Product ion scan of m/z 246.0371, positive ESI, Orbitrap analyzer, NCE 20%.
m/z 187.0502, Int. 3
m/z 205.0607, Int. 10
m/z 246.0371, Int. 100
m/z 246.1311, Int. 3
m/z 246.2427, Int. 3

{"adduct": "[M+H]+", "candidate_formulas": "C8H8F5NS (+0.3 ppm), C10H6F3NO3 (-0.6 ppm), C5H7ClF3N5O (+2.9 ppm); 14 CHNOPSFCl formulas within 5 ppm", "formula": "C10H6F3NO3", "groups": "carboxylic acid, pyridine, furan, trifluoromethyl", "smiles": "Cc1cc(C(F)(F)F)c2cc(C(=O)O)oc2n1", "name": "6-methyl-4-(trifluoromethyl)furo[2,3-b]pyridine-2-carboxylic acid"}
